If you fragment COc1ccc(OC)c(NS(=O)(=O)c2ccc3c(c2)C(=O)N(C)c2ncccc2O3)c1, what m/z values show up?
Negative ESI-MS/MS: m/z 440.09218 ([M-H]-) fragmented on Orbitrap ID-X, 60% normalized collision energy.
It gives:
strong (>30%): 225.06679 410.04503
medium (5-30%): 95.01381 122.02475 289.02871 318.08808 319.07212 345.07510 346.08294
weak (<5%): 41.99840 275.08177 317.02296
